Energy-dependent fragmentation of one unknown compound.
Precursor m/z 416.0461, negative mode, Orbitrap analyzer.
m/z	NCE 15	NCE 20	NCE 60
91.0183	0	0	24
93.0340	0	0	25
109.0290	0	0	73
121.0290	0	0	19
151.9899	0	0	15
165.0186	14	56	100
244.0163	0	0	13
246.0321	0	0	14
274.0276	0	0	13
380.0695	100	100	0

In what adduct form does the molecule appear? [M+Cl]-. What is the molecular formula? C21H16ClNO4. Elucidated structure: O=C(Nc1ccc(Cl)cc1C(O)c1ccccc1)c1ccc2c(c1)OCO2.
